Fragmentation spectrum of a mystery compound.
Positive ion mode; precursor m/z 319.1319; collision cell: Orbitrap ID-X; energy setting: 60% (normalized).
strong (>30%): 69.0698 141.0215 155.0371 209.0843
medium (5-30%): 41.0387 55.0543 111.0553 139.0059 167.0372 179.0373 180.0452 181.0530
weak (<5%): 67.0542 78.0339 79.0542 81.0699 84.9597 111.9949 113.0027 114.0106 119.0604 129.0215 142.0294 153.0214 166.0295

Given [M+H]+, one obtains M = 319.1319 - 1.0073 = 318.1246 Da.
Of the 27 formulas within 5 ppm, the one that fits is C16H19ClN4O (-0.4 ppm, RDBE 9).
The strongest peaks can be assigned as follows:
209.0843 C11H14ClN2+, loss of C5H6N2O
155.0371 C7H8ClN2+, loss of C9H12N2O
141.0215 C6H6ClN2+, loss of C10H14N2O
139.0059 C6H4ClN2+, loss of C10H16N2O
69.0698 C5H9+, loss of C11H11ClN4O
We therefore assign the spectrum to C1(COc2ccc(C)nn2)CCN(c2ccncc2Cl)CC1, a compound of formula C16H19ClN4O.
